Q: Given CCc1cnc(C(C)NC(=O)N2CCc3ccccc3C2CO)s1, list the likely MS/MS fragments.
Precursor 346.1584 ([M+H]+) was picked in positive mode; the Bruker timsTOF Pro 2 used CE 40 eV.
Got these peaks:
87.0267 3, 117.0703 5 (C9H9+), 119.0861 12 (C9H11+), 125.0300 3 (C6H7NS+), 129.0705 15 (C10H9+)
140.0535 100 (C7H10NS+), 146.0971 23 (C10H12N+), 147.0810 4 (C10H11O+), 164.1077 21 (C10H14NO+), 183.0591 3 (C8H11N2OS+)
190.0866 4 (C11H12NO2+)
CCS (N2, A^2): 184.8
